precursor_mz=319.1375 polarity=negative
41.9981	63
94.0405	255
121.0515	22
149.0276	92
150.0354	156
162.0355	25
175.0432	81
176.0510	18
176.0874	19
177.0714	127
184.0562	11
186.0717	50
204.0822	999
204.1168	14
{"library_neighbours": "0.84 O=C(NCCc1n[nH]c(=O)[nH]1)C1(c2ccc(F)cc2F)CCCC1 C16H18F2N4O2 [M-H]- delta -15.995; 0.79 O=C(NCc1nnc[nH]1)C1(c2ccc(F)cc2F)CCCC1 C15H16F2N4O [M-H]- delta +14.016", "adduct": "[M-H]-", "formula": "C16H18F2N4O", "precursor_ion": "C16H17F2N4O-", "fragments": "186.0717 C12H9FN-; 94.0405 C4H4N3-; 41.9981 CNO-", "groups": "amide; benzene ring; aryl fluoride", "smiles": "CC(NC(=O)C1(c2ccc(F)cc2F)CCCC1)c1ncn[nH]1", "instrument": "Orbitrap ID-X", "collision_energy": "60% (normalized)"}
